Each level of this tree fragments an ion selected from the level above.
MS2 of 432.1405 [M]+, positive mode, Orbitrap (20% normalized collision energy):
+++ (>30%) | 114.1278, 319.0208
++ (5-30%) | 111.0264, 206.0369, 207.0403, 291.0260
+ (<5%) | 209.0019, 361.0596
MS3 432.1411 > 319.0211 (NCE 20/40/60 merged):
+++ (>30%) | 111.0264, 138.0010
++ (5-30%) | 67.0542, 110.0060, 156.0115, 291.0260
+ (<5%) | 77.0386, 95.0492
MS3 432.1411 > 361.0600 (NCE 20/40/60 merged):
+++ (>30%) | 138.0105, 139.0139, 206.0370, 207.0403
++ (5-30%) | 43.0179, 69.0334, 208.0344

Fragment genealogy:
C21H26N3O3S2+ -(C7H15N)-> C14H11N2O3S2+
- Which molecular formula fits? C21H26N3O3S2+
- Enter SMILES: CCC1CCCCN1C(=O)C[N+]1=C2C=CSC2C(=O)N(CCc2cccs2)C1=O
